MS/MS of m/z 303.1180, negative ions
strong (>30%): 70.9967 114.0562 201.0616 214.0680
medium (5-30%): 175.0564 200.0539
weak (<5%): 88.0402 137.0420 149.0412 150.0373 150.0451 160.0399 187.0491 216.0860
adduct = [M-H]-
formula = C16H20N2O2S
fragments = 214.0680 C13H12NS-; 201.0616 C12H11NS-; 200.0539 C12H10NS-; 114.0562 C5H8NO2-
smiles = Cc1ccc(-c2nc(C)c(C(C)N(C)CC(=O)O)s2)cc1
instrument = Bruker timsTOF Pro 2
collision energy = 40 eV
ccs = 185.7
